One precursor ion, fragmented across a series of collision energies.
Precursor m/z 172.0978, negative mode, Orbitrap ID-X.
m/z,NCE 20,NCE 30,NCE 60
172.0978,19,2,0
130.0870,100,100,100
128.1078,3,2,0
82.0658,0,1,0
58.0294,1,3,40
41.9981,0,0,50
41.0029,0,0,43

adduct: [M-H]-
fragments: 130.0870 C6H12NO2-; 58.0294 C2H4NO-; 41.9981 CNO-; 41.0029 C2HO-
formula: C8H15NO3
class: Carboxylic acids and derivatives / Amino acids, peptides, and analogues
smiles: CC(C)CC(NC(C)=O)C(=O)O
name: N-Acetyl-L-leucine
